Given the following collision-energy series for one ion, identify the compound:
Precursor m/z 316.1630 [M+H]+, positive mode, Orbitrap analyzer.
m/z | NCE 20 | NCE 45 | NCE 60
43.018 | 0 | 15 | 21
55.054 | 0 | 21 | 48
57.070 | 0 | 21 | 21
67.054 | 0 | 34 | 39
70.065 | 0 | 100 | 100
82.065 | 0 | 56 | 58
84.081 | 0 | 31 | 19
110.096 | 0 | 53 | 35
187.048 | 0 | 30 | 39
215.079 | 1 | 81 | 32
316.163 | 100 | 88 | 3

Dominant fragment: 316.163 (C15H21F3N3O+) at low energy, 70.065 (C4H8N+) at high energy.
Formula	C15H20F3N3O
Smiles	FC(F)(F)c1cccnc1NC1CCN(C2CCOCC2)C1
